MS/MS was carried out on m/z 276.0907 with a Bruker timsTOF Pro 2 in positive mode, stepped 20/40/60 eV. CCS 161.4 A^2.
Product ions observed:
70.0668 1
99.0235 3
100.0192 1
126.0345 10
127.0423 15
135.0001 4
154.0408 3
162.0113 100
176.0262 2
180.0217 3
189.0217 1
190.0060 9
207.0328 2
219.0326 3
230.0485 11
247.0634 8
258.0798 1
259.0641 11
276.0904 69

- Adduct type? [M+H]+
- Which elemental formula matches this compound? C14H14ClN3O
- Propose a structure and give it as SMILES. NC1CCN(C(=O)c2ccc3ccc(Cl)cc3n2)C1
